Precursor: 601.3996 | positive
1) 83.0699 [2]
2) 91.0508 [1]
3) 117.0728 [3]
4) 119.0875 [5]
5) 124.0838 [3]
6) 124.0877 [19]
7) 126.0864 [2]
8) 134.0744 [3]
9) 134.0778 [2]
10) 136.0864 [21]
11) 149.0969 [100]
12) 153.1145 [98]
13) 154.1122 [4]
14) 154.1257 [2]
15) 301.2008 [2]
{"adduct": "[2M+H]+", "neutral_mass": "300.1950", "formula": "C17H24N4O", "fragments": "153.1145 C7H13N4+; 149.0969 C10H13O+; 124.0877 C6H10N3+", "smiles": "COc1ccc(C)cc1C(C)NCc1nnc(C2CC2)n1C", "name": "[(5-cyclopropyl-4-methyl-4H-1,2,4-triazol-3-yl)methyl][1-(2-methoxy-5-methylphenyl)ethyl]amine", "instrument": "Bruker timsTOF Pro 2", "collision_energy": "60 eV"}
